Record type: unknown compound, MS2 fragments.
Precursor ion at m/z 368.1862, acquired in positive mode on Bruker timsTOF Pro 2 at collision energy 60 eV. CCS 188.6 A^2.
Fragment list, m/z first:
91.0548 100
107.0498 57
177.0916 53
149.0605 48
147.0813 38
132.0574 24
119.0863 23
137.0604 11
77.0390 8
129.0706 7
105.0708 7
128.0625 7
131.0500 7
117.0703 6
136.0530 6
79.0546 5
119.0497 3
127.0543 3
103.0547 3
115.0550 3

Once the [M+H]+ adduct is accounted for, M = 368.1862 - 1.0073 = 367.1789 Da.
52 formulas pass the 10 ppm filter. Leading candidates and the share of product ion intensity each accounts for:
C15H25N7O2S -0.3 ppm, 100%
C22H25NO4 +1.5 ppm, 100%
C19H26FNO5 -1.6 ppm, 100%
Tied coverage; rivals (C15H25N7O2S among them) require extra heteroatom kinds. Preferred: C22H25NO4, +1.5 ppm, RDBE 11.
Major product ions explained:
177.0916 C11H13O2+, loss of C11H13NO2
149.0605 C9H9O2+, loss of C13H17NO2
147.0813 C10H11O+, loss of C12H15NO3
137.0604 C8H9O2+, loss of C14H17NO2
132.0574 C9H8O+, loss of C13H18NO3
119.0863 C9H11+, loss of C13H15NO4
107.0498 C7H7O+, loss of C15H19NO3
91.0548 C7H7+, loss of C15H19NO4; benzyl/tropylium
77.0390 C6H5+, loss of C16H21NO4; phenyl
What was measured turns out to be CC(C)(C(=O)NC1CCCOc2ccccc21)c1ccc2c(c1)OCCO2, i.e. C22H25NO4.
